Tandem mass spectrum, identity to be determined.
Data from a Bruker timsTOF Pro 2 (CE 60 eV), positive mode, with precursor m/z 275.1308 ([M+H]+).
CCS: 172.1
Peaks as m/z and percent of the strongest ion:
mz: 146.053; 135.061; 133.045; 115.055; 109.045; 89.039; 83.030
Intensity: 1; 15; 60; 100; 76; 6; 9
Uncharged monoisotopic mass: 274.1230
Dominant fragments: 135.061 C9H8F+; 133.045 C9H6F+; 115.055 C9H7+; 109.045 C7H6F+; 89.039 C7H5+
Any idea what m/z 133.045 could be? C9H6F+
What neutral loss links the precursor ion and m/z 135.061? C5H8N4O
Which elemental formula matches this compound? C14H15FN4O
Equivalents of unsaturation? 9
Which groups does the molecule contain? amide, benzene ring, aryl fluoride
Write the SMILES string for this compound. c1(C2CC2NC(=O)CCn2ccnn2)cccc(F)c1
